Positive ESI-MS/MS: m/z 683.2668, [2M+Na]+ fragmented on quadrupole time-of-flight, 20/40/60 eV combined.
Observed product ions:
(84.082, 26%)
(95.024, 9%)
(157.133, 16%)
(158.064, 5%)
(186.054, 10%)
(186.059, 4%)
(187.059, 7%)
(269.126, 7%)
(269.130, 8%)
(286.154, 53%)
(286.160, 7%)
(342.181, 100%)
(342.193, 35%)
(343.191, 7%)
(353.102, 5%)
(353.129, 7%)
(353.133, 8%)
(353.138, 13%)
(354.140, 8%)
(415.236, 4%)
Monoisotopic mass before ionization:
330.1402
Molecular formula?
C18H22N2O2S
Identify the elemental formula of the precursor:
C36H44N4NaO4S2+
2D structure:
n1(CC(=O)NC(C)C2CC3CCC2C3)ccc(=O)c2sccc21
